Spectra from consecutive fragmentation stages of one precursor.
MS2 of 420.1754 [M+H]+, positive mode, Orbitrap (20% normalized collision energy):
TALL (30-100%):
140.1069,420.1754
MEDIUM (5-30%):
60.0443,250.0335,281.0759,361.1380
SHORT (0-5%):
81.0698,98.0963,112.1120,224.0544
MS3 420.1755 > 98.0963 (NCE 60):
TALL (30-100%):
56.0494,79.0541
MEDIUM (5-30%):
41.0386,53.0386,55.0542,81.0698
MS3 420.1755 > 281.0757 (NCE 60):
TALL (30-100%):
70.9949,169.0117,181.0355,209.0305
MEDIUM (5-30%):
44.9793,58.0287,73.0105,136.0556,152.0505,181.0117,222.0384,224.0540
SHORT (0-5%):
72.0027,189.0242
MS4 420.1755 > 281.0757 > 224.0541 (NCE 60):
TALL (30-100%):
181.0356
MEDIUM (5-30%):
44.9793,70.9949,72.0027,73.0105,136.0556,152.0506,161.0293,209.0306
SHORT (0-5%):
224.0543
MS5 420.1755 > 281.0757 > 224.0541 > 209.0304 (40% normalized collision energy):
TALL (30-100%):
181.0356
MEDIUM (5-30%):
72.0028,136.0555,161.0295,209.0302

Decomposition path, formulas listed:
C21H27FN3O3S+ -(C15H15FN2O3S)-> C6H12N+
C21H27FN3O3S+ -(C8H13NO)-> C13H14FN2O2S+ -(C2H3NO)-> C11H11FNOS+ -(CH3)-> C10H8FNOS+
1. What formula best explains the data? C21H26FN3O3S
2. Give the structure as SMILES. COc1ccc(-c2nc(C)c(C(=O)N(C)C3CCC(NC(C)=O)CC3)s2)c(F)c1
